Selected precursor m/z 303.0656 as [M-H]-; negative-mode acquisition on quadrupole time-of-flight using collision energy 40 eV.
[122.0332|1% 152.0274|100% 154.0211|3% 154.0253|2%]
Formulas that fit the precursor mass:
C14H13ClN4O2 (+0.6 ppm), C9H18F2N2O3S2 (+0.6 ppm), C12H12N6O2S (-4.5 ppm), C14H15F3O2S (-5.3 ppm), C10H17N4O3PS (-9.9 ppm); 70 CHNOPSFCl formulas within 10 ppm
Proposed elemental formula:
C14H13ClN4O2
Key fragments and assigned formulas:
152.0274 C8H7ClN-
Double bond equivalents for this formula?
10
Notes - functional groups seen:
amide, benzene ring, pyrazole, aryl chloride
Which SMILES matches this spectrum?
O=C(NCc1cc[nH]n1)C(=O)N1CCc2c(Cl)cccc21
